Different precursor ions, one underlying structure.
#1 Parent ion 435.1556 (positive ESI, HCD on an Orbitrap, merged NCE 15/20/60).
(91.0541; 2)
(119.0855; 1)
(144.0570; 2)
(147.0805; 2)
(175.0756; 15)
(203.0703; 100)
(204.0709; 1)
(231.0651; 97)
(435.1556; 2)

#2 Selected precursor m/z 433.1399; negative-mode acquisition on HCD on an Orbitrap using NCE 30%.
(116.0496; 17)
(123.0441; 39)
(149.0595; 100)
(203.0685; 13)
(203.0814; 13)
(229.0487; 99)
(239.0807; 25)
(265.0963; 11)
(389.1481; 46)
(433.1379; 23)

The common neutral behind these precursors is 434.1483 from 435.1556 as [M+H]+, 434.1472 from 433.1399 as [M-H]-.
{"formula": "C24H22N2O6", "fragments": "from the [M-H]- precursor, 389.1481 C23H21N2O4-, 229.0487 C13H9O4-, 203.0814 C11H11N2O2-, 149.0595 C9H9O2-, 116.0496 C8H6N-", "class": "Carboxylic acids and derivatives", "smiles": "Cc1cc(O)c2c(C)c(CC(=O)NC(Cc3c[nH]c4ccccc34)C(=O)O)c(=O)oc2c1"}
